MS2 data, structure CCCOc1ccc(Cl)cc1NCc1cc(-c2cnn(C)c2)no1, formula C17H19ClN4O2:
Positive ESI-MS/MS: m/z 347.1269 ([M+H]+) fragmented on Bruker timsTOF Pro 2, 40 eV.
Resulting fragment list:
mz = [143.014,156.022,107.061,150.066,185.061,163.074,142.006,108.057,134.071,162.066]
RelativeIntensity = [100,10,10,9,7,7,7,5,4,4]
label = ["","C7H7ClNO+","","C7H8N3O+","","","C6H5ClNO+","","C7H8N3+","C8H8N3O+"]
CCS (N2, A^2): 189.3
